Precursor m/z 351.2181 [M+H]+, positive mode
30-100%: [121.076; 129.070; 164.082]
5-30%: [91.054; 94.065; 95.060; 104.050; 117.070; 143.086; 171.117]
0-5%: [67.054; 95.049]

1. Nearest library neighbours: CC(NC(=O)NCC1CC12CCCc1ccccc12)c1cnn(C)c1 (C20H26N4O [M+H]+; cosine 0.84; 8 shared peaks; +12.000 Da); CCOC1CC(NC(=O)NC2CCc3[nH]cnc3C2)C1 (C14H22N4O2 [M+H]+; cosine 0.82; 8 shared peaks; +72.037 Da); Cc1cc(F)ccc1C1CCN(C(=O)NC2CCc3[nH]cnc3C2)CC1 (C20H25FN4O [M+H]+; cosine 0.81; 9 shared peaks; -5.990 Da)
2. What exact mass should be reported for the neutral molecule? 350.2107
3. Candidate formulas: C13H28ClFN8 (-0.4 ppm), C21H26N4O (+0.5 ppm), C13H27F5N4O (+0.9 ppm), C18H32F2O2S (+4.9 ppm); 16 CHNOPSFCl formulas within 5 ppm
4. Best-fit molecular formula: C21H26N4O
5. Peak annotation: 164.082 C8H10N3O+; 129.070 C10H9+; 121.076 C7H9N2+; 104.050 C7H6N+; 94.065 C6H8N+
6. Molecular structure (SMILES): c1cccc2c1CC1CCC(C2)C1NC(=O)NC1CCc2nc[nH]c2C1
7. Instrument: Orbitrap ID-X
8. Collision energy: NCE 60
